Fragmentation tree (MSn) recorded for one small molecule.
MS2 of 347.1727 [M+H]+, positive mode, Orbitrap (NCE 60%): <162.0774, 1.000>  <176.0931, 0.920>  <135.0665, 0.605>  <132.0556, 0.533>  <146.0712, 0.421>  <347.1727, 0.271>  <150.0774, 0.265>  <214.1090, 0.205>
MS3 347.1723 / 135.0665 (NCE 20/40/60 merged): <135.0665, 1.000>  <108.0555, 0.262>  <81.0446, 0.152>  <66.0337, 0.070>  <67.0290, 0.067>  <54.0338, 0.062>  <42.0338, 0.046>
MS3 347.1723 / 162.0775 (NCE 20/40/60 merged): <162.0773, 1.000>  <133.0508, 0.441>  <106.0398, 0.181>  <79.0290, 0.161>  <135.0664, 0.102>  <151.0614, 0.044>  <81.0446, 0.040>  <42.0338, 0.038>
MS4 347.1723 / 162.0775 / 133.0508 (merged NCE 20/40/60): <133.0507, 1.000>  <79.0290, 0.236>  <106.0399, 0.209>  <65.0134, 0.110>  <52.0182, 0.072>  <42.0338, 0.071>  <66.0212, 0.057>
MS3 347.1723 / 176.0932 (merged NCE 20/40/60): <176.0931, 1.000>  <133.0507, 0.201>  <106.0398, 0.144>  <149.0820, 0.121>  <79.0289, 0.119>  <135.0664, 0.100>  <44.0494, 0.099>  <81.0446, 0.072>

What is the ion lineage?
C18H19N8+, minus C12H12N4 gives C6H7N4+
C18H19N8+, minus C11H11N3 gives C7H8N5+, minus CH3N gives C6H5N4+
C18H19N8+, minus C10H9N3 gives C8H10N5+
So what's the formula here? C18H18N8
Identify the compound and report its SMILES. N1(c2ncccc2C#N)CC2CN(c3ncnc4c3ncn4C)CC2C1
